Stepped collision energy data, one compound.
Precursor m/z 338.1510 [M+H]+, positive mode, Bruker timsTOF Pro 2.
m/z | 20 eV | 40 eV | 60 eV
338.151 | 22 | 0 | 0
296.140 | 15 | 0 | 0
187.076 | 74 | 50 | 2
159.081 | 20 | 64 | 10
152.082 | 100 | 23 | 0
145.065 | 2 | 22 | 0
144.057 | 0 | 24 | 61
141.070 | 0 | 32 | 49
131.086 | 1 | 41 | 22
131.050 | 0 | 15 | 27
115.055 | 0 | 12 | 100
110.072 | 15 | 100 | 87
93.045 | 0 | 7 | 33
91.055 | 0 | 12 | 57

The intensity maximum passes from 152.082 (C7H10N3O+) at low energy to 115.055 (C9H7+) at high energy.
Question: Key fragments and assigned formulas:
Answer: 296.140 C17H18N3O2+; 187.076 C12H11O2+; 159.081 C11H11O+; 152.082 C7H10N3O+; 145.065 C10H9O+; 144.057 C8H6N3+; 141.070 C11H9+; 131.086 C10H11+
Question: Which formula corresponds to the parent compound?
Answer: C19H19N3O3
Question: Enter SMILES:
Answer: C1COc2ccccc2C12CC2C(=O)Nc1ncccc1NC(C)=O
